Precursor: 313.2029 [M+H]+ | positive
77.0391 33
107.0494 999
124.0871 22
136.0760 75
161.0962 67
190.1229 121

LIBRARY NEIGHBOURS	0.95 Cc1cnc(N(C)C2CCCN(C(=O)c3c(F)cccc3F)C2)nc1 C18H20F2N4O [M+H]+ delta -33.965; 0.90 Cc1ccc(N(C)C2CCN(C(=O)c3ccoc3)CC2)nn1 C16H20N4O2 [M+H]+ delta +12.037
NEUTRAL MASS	312.1950
CANDIDATE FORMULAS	C18H24N4O (+2.0 ppm), C8H22F2N10O (+3.2 ppm), C13H24F4N4 (+6.1 ppm); 20 CHNOPSFCl formulas within 10 ppm
FORMULA	C18H24N4O
SMILES	Cn1c(CN(Cc2cccc(O)c2)CC2CC2)nnc1C1CC1
NAME	3-({[(5-cyclopropyl-4-methyl-4H-1,2,4-triazol-3-yl)methyl](cyclopropylmethyl)amino}methyl)phenol
INSTRUMENT	Bruker timsTOF Pro 2
COLLISION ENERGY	40 eV
CCS	173.3
